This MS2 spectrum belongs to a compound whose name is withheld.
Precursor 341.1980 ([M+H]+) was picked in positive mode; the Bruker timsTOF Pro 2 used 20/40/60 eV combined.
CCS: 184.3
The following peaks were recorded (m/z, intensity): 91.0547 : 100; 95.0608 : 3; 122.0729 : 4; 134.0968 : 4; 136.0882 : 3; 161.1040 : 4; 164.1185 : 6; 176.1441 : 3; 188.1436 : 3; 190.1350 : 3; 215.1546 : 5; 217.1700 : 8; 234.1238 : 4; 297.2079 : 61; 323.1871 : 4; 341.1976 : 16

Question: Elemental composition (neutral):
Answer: C19H24N4O2
Question: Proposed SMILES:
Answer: CCCC1CN(c2ccc(C(=O)O)nn2)CCN1Cc1ccccc1
Question: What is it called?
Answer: 6-(4-benzyl-3-propylpiperazin-1-yl)pyridazine-3-carboxylic acid
